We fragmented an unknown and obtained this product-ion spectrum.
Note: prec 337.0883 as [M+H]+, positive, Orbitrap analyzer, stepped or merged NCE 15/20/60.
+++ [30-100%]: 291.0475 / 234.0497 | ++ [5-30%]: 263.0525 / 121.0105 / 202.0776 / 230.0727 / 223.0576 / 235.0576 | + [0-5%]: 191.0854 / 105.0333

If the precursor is [M+H]+, then M = 337.0883 - 1.0073 = 336.0810 Da.
Accurate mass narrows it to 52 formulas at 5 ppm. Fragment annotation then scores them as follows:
C14H17N4O2PS +0.1 ppm, 100%
C13H13FN6O2S +1.6 ppm, 100%
C20H16O3S -3.0 ppm, 100%
Tied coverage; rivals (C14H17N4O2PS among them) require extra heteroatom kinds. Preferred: C20H16O3S, -3.0 ppm, RDBE 13.
Explaining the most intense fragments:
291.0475 C18H11O2S+, loss of ethanol (C2H6O)
263.0525 C17H11OS+, loss of C3H6O2 (methyl acetate or propionic acid)
235.0576 C16H11S+, loss of C4H6O3
234.0497 C16H10S+, loss of C4H7O3
The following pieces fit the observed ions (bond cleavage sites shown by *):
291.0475 *C(=O)c1c(-c2ccccc2)cc(-c2ccccc2)sc1=O
263.0525 *c1c(-c2ccccc2)cc(-c2ccccc2)sc1=O
Taken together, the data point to CCOC(=O)c1c(-c2ccccc2)cc(-c2ccccc2)sc1=O (C20H16O3S).
